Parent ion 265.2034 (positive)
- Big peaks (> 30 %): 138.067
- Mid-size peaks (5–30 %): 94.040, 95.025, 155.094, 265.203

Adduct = [M+H]+
Formula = C14H24N4O
Fragments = 155.094 C6H11N4O+; 138.067 C6H8N3O+; 95.025 C4H3N2O+; 94.040 C4H4N3+
Smiles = CCCC(NCCNC(=O)c1ccn[nH]1)C1CCC1
Instrument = Bruker timsTOF Pro 2
Collision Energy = 20/40/60 eV combined
